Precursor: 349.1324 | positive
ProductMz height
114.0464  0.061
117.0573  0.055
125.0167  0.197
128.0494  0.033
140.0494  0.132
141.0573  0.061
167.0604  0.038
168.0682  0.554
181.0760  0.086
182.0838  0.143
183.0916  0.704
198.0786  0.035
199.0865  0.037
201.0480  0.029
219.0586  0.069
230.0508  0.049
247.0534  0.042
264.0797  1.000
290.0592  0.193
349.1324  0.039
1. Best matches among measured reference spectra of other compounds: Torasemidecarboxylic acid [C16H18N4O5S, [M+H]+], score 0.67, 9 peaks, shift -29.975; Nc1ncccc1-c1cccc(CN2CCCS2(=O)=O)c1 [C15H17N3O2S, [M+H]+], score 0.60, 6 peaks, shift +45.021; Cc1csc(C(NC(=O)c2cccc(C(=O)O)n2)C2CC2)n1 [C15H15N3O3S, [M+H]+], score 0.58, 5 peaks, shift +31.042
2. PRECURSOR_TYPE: [M+H]+
3. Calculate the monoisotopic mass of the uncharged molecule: 348.1256
4. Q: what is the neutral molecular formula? C16H20N4O3S
5. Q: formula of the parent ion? C16H21N4O3S+
6. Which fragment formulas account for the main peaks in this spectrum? 290.0592 C13H12N3O3S+, 264.0797 C12H14N3O2S+, 183.0916 C12H11N2+
7. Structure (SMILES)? c1nccc(Nc2cccc(C)c2)c1S(=O)(=O)NC(=O)NC(C)C
8. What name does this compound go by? Torasemide
9. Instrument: Orbitrap ID-X, MSn scans merged into one pseudo-MS2
10. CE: stepped or merged NCE 15/20/40/60
